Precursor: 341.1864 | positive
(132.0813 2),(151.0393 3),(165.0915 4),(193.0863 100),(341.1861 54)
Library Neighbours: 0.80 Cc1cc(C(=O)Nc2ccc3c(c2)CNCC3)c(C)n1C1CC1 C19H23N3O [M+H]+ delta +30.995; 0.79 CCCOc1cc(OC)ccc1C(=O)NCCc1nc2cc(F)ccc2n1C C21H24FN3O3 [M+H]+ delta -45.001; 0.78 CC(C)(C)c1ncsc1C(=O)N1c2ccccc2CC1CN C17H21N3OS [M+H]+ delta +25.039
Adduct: [M+H]+
Formula: C20H24N2O3
Fragments: 193.0863 C11H13O3+, 165.0915 C10H13O2+, 151.0393 C8H7O3+
Smiles: CCCOc1cc(OC)ccc1C(=O)NCC1(c2ccccn2)CC1
Instrument: Bruker timsTOF Pro 2
Collision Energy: 20 eV
Ccs: 182.9
